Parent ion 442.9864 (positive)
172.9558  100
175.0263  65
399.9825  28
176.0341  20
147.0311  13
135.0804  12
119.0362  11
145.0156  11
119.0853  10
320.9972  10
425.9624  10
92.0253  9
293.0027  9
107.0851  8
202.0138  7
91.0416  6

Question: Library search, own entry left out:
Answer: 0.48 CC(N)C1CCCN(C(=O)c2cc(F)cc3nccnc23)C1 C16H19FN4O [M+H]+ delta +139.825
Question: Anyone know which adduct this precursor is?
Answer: [M+H]+
Question: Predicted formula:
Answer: C17H12Cl2N2O6S
Question: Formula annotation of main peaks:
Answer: 399.9825 C16H12Cl2NO5S+; 202.0138 C10H4NO4+; 176.0341 C9H6NO3+; 172.9558 C7H3Cl2O+
Question: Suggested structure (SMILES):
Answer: c1cc(OS(C)(=O)=O)cc2oc(C(=O)c3ccc(Cl)cc3Cl)c(NC(N)=O)c12
Question: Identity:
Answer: Lirimilast
Question: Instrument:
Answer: Orbitrap ID-X
Question: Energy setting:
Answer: stepped or merged NCE 15/20/60
